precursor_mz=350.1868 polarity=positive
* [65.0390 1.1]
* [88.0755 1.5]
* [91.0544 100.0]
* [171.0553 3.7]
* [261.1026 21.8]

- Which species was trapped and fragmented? [M+H]+
- what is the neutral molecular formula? C21H23N3O2
- The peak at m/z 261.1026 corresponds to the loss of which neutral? C4H11NO
- Structure, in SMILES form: CCN(CCO)C(=O)c1cn(Cc2ccccc2)nc1-c1ccccc1
- Instrument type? Bruker timsTOF Pro 2
- Collision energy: 40 eV
- Collision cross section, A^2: 187.3
